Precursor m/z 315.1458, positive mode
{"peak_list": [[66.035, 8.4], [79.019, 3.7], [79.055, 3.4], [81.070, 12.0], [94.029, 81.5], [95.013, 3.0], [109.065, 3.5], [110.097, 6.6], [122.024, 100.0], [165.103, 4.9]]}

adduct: [M+H]+
candidate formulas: C16H18N4O3 (+2.0 ppm), C14H23N2O4P (-3.2 ppm), C13H24F2O4S (+7.0 ppm); 41 CHNOPSFCl formulas within 10 ppm
formula: C16H18N4O3
precursor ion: C16H19N4O3+
rdbe: 10
groups: amide; pyridine; pyrrolidine
smiles: Cc1noc(C23CCCC2CN(C(=O)c2ccc(O)nc2)C3)n1
name: 5-[(3aR,6aR)-3a-(3-methyl-1,2,4-oxadiazol-5-yl)-octahydrocyclopenta[c]pyrrole-2-carbonyl]pyridin-2-ol
instrument: Bruker timsTOF Pro 2
collision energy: 60 eV
ccs: 171.0
